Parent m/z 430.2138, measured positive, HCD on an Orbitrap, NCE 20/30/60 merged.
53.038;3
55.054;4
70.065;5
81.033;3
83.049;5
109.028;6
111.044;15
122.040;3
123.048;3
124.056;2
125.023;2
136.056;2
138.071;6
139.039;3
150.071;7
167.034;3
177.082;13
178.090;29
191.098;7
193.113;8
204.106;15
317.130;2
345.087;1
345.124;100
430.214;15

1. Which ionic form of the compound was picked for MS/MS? [M+H]+
2. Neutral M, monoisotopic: 429.2064
3. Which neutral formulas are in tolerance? C23H28FN3O4 (+0.3 ppm), C23H34ClF2NS (-0.8 ppm), C18H38Cl2N3O2P (-3.1 ppm); 56 CHNOPSFCl formulas within 5 ppm
4. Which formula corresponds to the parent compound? C23H28FN3O4
5. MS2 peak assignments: 345.124 C18H18FN2O4+, 193.113 C11H14FN2+, 191.098 C11H12FN2+, 178.090 C10H11FN2+, 177.082 C10H10FN2+, 150.071 C9H9FN+, 138.071 C8H9FN+, 111.044 C6H7O2+
6. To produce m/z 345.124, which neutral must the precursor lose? C5H11N
7. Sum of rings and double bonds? 11
8. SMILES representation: O=C(COc1coc(CN2CCN(c3ccccc3F)CC2)cc1=O)NC1CCCC1
